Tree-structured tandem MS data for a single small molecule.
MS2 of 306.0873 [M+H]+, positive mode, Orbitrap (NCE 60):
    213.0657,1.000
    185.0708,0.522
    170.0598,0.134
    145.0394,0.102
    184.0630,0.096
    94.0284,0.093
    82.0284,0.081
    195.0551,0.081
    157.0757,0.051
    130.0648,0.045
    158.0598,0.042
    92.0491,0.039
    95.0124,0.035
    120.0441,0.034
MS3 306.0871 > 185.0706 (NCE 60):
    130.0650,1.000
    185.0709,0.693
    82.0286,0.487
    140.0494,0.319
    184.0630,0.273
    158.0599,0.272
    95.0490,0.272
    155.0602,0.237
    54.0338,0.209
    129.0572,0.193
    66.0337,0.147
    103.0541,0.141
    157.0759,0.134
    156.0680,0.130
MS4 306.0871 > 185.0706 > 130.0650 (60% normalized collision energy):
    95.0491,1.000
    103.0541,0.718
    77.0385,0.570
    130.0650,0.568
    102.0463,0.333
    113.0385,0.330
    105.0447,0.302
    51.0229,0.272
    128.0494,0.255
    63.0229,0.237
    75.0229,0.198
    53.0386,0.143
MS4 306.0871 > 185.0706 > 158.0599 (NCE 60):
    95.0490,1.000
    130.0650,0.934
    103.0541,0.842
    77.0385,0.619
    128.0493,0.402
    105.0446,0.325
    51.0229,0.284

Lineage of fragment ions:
C17H12N3O3+ -(C6H3NO2)-> C11H9N2O+ -(C2HNO)-> C9H8N+
C17H12N3O3+ -(C6H3NO2)-> C11H9N2O+ -(CHN)-> C10H8NO+
From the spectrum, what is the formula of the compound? C17H11N3O3
Write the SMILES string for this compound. O=c1c2ccccc2nc(-c2ccco2)n1N=Cc1ccco1
